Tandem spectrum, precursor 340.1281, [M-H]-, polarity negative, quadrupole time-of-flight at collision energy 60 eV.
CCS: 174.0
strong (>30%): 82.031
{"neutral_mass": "341.1351", "precursor_ion": "C16H17F3N3O2-", "formula": "C16H18F3N3O2", "rdbe": "8", "groups": "urea; benzene ring; trifluoromethyl", "smiles": "Cc1cc(CN(C)C(=O)NC(Cc2ccccc2)C(F)(F)F)no1"}
